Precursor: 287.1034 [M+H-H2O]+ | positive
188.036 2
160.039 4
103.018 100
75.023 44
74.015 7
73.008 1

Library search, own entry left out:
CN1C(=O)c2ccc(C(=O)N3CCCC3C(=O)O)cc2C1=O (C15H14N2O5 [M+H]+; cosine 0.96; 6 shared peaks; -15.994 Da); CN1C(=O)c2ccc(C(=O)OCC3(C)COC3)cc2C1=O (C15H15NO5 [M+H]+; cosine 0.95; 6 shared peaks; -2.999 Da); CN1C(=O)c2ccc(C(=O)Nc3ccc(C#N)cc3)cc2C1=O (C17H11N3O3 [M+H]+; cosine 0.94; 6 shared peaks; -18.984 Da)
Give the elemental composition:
C15H16N2O5
Identify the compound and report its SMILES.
CN1C(=O)c2ccc(C(=O)NCC(C)(C)C(=O)O)cc2C1=O
Which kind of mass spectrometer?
Bruker timsTOF Pro 2
CE:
60 eV
Collision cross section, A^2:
169.3
